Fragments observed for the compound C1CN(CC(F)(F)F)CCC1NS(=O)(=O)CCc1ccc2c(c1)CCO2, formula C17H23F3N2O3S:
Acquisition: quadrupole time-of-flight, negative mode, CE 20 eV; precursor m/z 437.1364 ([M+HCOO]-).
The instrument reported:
<mz>245.0588 391.1304</mz>
<intensity>74 100</intensity>
<ion>"" "C17H22F3N2O3S-"</ion>
